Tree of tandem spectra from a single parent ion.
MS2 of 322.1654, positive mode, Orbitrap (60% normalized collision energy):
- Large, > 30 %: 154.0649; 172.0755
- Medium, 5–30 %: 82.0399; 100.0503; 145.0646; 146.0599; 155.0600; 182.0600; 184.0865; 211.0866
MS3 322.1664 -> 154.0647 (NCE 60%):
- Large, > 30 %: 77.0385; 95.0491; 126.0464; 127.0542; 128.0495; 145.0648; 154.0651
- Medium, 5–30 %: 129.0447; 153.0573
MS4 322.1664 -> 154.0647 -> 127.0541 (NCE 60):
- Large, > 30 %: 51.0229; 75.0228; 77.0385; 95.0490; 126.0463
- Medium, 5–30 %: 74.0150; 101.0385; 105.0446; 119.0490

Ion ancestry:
C18H20N5O+ -(C7H12N4O)-> C11H8N+ -(CHN)-> C10H7+
Q: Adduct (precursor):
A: [M+H]+
Q: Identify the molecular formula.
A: C18H19N5O
Q: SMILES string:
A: CC(C)n1ncnc1CNC(=O)c1cncc(-c2ccccc2)c1
